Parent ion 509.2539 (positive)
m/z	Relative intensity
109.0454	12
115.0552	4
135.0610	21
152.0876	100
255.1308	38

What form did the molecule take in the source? [2M+H]+. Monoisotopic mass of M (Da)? 254.1231. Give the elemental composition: C13H16F2N2O. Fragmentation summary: 255.1308 C13H17F2N2O+, 135.0610 C9H8F+. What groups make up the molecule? urea, benzene ring, aryl fluoride. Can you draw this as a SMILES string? C(=O)(NCCCF)NC1CC1c1cccc(F)c1. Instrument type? Bruker timsTOF Pro 2. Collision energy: 20/40/60 eV combined. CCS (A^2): 223.7.
